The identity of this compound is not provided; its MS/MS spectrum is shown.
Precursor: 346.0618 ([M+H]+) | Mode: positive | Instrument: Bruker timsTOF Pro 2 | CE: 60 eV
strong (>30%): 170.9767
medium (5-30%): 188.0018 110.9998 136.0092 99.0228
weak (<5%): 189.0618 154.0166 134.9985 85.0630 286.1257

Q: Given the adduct [M+H]+, what is the neutral mass? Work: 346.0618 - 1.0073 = 345.0545 Da.
Accurate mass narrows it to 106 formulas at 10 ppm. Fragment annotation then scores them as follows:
C11H12FN5O5S +0.6 ppm, 99%
C12H16N3O5PS -0.9 ppm, 99%
C13H16ClN3O4S -1.4 ppm, 99%
C15H17Cl2NO4 +3.1 ppm, 97%
Both C15H17Cl2NO4 and C11H12FN5O5S account for the product ions equally. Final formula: C15H17Cl2NO4 (+3.1 ppm, RDBE 7).
Explained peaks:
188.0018 C8H8Cl2N+, loss of C7H10O4
170.9767 C8H5Cl2+, loss of C7H13NO4
136.0092 C8H5Cl+, loss of C7H13ClNO4
110.9998 C6H4Cl+, loss of C9H14ClNO4
Fragmentation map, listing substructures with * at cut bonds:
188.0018 *NC(*)(C)c1ccc(Cl)c(Cl)c1
170.9767 *C(*)(C)c1ccc(Cl)c(Cl)c1
So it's CC1CC(C(=O)NC(C)(C(=O)O)c2ccc(Cl)c(Cl)c2)CO1, which fits C15H17Cl2NO4.
